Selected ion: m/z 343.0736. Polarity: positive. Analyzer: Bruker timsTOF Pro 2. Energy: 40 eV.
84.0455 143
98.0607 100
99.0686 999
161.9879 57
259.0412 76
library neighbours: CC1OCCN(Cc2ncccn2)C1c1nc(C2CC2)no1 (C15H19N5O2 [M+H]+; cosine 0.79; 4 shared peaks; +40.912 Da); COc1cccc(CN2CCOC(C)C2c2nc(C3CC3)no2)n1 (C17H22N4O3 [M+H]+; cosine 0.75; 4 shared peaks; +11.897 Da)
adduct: [M+H]+
neutral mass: 342.0650
formula: C14H16Cl2N4O2
precursor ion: C14H17Cl2N4O2+
fragments: 259.0412 C11H13Cl2N2O+; 161.9879 C6H6Cl2N+; 98.0607 C5H8NO+; 84.0455 C4H6NO+
smiles: Cc1noc(C2C(C)OCCN2Cc2ncc(Cl)cc2Cl)n1
